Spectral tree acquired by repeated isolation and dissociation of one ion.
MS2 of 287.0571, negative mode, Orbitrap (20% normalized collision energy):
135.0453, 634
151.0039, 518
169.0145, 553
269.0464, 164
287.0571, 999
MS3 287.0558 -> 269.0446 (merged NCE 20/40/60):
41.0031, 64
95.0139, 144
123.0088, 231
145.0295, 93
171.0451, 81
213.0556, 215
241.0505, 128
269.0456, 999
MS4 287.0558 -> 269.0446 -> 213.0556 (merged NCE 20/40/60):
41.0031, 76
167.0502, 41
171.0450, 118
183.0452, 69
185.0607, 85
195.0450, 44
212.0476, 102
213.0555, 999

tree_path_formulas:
C15H11O6- -(H2O)-> C15H9O5- -(C2O2)-> C13H9O3-
Adduct	[M-H]-
Formula	C15H12O6
Name	Okanin
Smiles	O=C(C=Cc1ccc(O)c(O)c1)c1ccc(O)c(O)c1O
